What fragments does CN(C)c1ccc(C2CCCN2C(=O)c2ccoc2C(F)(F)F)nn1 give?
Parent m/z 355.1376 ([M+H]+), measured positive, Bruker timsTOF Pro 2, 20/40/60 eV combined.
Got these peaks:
m/z height Annotation
79.0544 3
91.0545 3
93.0575 2
106.0655 6 C7H8N+
118.0567 10
131.0608 7 C8H7N2+
132.0722 15
133.0771 17
146.0715 3 C8H8N3+
148.0872 2 C8H10N3+
160.0874 6 C9H10N3+
161.0950 19
163.0006 6 C6H2F3O2+
174.1032 7
176.1189 82
355.1386 100 C16H18F3N4O2+
